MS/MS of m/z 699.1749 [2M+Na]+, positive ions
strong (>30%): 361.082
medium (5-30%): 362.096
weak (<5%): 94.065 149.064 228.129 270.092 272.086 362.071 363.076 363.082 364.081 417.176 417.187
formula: C15H18N2O5S
smiles: c1(S(=O)(=O)Cc2noc(C(C)(C)C)n2)ccc2c(c1)OCCO2
instrument: Bruker timsTOF Pro 2
collision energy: 60 eV
ccs: 265.2
